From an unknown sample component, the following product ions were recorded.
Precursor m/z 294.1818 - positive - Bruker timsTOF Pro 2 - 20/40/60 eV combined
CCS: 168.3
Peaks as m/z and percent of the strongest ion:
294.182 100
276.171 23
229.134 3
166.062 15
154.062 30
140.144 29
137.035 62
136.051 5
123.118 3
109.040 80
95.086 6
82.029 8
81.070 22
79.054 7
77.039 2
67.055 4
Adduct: [M+H]+
Neutral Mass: 293.1739
Precursor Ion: C15H24N3O3+
Fragments: 154.062 C6H8N3O2+; 137.035 C6H5N2O2+; 109.040 C5H5N2O+
Formula: C15H23N3O3
Rdbe: 6
Groups: amide, alcohol, methoxy, pyrimidine
Smiles: COc1cnc(C(=O)NCC2(CCO)CCCCC2)nc1
